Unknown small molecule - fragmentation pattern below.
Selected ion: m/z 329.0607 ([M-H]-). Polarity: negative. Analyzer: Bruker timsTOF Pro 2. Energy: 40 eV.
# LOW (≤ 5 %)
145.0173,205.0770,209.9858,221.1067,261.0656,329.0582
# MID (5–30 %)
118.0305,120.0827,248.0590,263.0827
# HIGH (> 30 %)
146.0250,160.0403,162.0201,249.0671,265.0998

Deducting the [M-H]- adduct from the precursor gives 329.0607 + 1.0073 = 330.0680 Da.
Accurate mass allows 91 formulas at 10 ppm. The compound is C16H14N2O4S (+1.7 ppm, 11 rings plus double bonds).
Annotated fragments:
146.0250 C8H4NO2-, loss of C8H9NO2S
145.0173 C8H3NO2-, loss of C8H10NO2S
120.0827 C8H10N-, loss of C8H3NO4S
118.0305 C7H4NO-, loss of C9H9NO3S
Structural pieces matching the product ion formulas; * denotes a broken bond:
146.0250 *c1ccc2c(c1)C(=O)NC2=O
145.0173 *c1ccc2c(c1)C(=O)NC2=O
120.0827 *Nc1ccccc1CC
Verdict: S(=O)(=O)(Nc1ccccc1CC)c1ccc2c(c1)C(=O)NC2=O (formula C16H14N2O4S).
